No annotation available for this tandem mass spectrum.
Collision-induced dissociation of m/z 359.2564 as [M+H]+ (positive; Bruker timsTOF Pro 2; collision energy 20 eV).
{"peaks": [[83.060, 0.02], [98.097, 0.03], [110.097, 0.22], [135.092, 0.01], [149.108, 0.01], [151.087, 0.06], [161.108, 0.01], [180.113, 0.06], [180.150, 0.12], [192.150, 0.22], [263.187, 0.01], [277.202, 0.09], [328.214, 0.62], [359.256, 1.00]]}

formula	C19H30N6O
smiles	CC(C)c1cc(C(=O)NCC2CCCN(C)C2c2ccnn2C)n(C)n1
